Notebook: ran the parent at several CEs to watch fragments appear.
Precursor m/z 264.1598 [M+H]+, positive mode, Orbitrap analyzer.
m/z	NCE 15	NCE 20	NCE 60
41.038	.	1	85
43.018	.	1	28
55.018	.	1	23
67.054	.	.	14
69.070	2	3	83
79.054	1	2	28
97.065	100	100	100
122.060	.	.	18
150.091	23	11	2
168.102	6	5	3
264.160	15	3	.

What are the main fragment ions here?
150.091 C9H12NO+, 122.060 C7H8NO+, 97.065 C6H9O+, 79.054 C6H7+, 69.070 C5H9+, 67.054 C5H7+, 55.018 C3H3O+, 43.018 C2H3O+
Formula:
C15H21NO3
Which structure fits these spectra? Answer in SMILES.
COc1cc(CCO)ccc1NC(=O)C1CC1(C)C
